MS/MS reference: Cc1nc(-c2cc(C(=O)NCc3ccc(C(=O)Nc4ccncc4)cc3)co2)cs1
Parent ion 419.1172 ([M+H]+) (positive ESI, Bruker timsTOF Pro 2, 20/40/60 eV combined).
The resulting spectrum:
Ion m/z | I
96.045 | 0.28
136.022 | 0.13
164.017 | 0.22
171.068 | 0.09
192.012 | 0.60
297.071 | 0.12
325.065 | 0.50
419.118 | 1.00
